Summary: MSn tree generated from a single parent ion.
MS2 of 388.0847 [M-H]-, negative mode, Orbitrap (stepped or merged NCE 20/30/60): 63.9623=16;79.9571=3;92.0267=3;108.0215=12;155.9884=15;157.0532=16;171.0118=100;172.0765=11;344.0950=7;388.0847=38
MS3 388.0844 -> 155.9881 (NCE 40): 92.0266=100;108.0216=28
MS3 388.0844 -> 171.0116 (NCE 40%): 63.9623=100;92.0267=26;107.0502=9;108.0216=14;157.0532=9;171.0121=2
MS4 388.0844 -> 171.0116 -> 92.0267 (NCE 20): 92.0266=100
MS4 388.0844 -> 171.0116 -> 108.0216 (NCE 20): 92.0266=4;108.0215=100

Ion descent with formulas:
C19H18NO6S- -(C13H14NO3)-> C6H4O3S-
C19H18NO6S- -(C12H11NO3)-> C7H7O3S- -(CH3O2S)-> C6H4O-
FORMULA: C19H19NO6S
CLASS: Indoles and derivatives / Indolyl carboxylic acids and derivatives
NAME: Indeglitazar
SMILES: c1cc(S(=O)(=O)n2cc(CCC(=O)O)c3cc(OC)ccc32)ccc1OC
